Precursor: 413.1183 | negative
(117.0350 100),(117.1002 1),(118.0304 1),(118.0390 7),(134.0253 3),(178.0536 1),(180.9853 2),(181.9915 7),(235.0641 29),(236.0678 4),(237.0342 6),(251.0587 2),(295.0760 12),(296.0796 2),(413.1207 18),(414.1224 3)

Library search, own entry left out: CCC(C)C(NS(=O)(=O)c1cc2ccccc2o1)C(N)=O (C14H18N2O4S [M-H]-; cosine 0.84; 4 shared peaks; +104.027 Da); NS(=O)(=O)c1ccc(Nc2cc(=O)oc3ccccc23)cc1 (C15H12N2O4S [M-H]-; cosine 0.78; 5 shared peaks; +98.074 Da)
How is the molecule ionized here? [M-H]-
Which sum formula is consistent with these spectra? C21H22N2O5S
Which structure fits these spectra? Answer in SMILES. CC1CN(S(=O)(=O)c2ccc(NC(=O)c3cc4ccccc4o3)cc2)CC(C)O1
Instrument: Bruker timsTOF Pro 2
Collision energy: 40 eV
Collision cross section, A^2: 208.9
